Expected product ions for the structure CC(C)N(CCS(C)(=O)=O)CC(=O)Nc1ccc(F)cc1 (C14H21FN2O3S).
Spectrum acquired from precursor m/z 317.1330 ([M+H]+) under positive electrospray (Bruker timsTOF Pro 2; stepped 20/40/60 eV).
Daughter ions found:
78.985	10
107.016	9
124.056	2
136.043	100
138.040	5
178.090	72
180.087	4
275.086	15
317.133	23
Collision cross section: 171.6
